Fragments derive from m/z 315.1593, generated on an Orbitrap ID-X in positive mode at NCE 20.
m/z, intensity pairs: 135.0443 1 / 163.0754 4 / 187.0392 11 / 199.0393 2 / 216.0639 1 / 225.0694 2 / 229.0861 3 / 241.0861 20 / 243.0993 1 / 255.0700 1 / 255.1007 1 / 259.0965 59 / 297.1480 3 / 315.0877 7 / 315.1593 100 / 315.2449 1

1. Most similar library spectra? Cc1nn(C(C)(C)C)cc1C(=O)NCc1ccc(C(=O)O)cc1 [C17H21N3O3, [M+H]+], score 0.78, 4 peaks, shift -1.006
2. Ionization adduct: [M+H]+
3. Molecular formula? C19H22O4
4. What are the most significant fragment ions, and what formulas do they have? 259.0965 C15H15O4+; 241.0861 C15H13O3+; 187.0392 C11H7O3+
5. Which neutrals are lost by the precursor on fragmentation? C4H8 (butene) to 259.0965
6. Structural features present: alcohol; benzene ring; prenyl
7. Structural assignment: CC(C)=CCc1c2c(cc3ccc(=O)oc13)CC(C(C)(C)O)O2
